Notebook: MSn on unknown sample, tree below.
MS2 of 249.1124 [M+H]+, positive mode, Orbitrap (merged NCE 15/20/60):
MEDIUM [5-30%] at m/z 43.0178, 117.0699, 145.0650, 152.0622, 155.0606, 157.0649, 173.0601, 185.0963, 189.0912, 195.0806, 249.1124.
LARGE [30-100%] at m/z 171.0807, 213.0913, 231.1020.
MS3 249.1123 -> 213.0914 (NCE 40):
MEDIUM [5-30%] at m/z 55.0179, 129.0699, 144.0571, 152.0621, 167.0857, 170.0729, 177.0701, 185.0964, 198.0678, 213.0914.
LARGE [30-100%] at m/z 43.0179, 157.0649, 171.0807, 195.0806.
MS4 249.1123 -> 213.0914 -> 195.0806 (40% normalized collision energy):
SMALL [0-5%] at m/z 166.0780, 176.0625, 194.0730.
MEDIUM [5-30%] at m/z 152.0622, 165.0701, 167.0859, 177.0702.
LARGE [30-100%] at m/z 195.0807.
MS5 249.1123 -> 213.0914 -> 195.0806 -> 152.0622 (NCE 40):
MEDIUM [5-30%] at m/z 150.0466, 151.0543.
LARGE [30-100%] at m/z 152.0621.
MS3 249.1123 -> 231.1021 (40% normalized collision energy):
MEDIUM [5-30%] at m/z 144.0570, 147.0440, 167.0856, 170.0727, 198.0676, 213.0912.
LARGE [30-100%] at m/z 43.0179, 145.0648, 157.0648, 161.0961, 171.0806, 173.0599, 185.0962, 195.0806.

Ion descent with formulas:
C14H17O4+ -(H4O2)-> C14H13O2+ -(H2O)-> C14H11O+ -(C2H3O)-> C12H8+
C14H17O4+ -(H2O)-> C14H15O3+
Question: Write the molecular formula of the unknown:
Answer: C14H16O4
Question: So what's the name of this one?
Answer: 3-(4-Oxopentyl)-8-hydroxy-3,4-dihydro-1H-2-benzopyran-1-one
Question: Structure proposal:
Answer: Oc1cccc2c1C(=O)OC(CCCC(C)=O)C2
